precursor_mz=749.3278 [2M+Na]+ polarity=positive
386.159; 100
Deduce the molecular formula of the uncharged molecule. C20H21N5O2
Instrument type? Bruker timsTOF Pro 2
Energy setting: 40 eV
Collision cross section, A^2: 269.3
